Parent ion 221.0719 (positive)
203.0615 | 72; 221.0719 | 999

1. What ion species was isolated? [M+H]+
2. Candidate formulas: C11H9FN2O2 (-0.8 ppm), C8H13ClF4 (+2.0 ppm), C6H10ClFN6 (+3.1 ppm), C12H13O2P (-3.1 ppm), C13H13ClO (-3.9 ppm); 6 CHNOPSFCl formulas within 5 ppm
3. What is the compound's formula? C11H9FN2O2
4. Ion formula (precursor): C11H10FN2O2+
5. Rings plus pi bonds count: 8
6. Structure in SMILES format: Cc1cc(F)ccc1-n1ccc(C(=O)O)n1
7. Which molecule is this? 1-(4-fluoro-2-methylphenyl)-1H-pyrazole-3-carboxylic acid
8. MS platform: Orbitrap ID-X
9. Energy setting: NCE 20%
